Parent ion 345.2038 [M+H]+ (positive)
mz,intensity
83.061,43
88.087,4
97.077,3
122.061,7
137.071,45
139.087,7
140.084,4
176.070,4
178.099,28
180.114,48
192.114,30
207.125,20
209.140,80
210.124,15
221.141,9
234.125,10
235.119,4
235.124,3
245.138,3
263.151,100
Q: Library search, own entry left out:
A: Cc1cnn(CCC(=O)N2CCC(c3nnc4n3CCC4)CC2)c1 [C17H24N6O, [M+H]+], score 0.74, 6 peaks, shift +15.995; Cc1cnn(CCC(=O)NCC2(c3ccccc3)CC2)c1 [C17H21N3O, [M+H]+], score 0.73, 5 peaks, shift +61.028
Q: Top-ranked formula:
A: C17H24N6O2
Q: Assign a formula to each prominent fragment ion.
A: 234.125 C12H16N3O2+; 207.125 C10H15N4O+; 192.114 C10H14N3O+; 180.114 C9H14N3O+; 178.099 C9H12N3O+; 139.087 C7H11N2O+; 137.071 C7H9N2O+; 83.061 C4H7N2+
Q: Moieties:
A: amide; pyrrolidine; pyrazole; pyrimidine
Q: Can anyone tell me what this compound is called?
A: 1-{3-[2-(dimethylamino)-6-hydroxypyrimidin-4-yl]pyrrolidin-1-yl}-3-(4-methyl-1H-pyrazol-1-yl)propan-1-one
Q: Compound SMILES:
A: Cc1cnn(CCC(=O)N2CCC(c3cc(O)nc(N(C)C)n3)C2)c1
Q: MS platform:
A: Bruker timsTOF Pro 2
Q: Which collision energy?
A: 40 eV
Q: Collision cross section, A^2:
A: 177.6
